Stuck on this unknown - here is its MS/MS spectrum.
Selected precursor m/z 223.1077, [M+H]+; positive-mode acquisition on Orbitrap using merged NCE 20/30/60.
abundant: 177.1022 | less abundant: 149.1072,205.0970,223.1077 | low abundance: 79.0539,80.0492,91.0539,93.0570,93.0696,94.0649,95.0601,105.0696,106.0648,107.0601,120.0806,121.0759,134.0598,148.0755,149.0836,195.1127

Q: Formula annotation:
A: C11H14N2O3
Q: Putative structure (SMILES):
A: O=C(O)Cn1nc2c(cc1=O)CCCCC2
